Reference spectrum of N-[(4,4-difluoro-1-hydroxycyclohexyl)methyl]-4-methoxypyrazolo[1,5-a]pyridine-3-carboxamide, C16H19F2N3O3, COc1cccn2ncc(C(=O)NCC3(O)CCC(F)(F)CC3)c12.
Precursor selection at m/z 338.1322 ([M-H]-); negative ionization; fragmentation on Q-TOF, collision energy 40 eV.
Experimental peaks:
HIGH (>30%)	132.0318
MID (5-30%)	117.0454 / 159.0208
LOW (<5%)	133.0451 / 159.0162 / 189.0620 / 268.0890
CCS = 178.0
